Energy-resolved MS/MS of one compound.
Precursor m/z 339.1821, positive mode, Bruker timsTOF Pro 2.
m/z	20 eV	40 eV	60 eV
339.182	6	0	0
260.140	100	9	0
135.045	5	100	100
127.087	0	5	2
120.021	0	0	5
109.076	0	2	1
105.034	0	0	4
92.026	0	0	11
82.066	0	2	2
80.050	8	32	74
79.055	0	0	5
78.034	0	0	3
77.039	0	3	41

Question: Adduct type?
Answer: [M+H]+
Question: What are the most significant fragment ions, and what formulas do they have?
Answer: 260.140 C14H18N3O2+, 80.050 C5H6N+, 77.039 C6H5+
Question: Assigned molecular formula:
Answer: C19H22N4O2
Question: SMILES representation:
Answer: COc1ccccc1-c1nc(C2CCN(Cc3cc[nH]c3)CC2)no1
